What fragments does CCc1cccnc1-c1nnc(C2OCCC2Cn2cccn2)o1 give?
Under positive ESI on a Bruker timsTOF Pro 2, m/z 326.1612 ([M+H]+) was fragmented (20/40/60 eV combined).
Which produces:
≤ 5 % | 106.066 [C7H8N+],108.045 [C6H6NO+],133.077 [C8H9N2+],228.114 [C13H14N3O+]
5–30 % | 151.087 [C8H11N2O+]
> 30 % | 83.050 [C5H7O+],258.124 [C14H16N3O2+],326.162 [C17H20N5O2+]
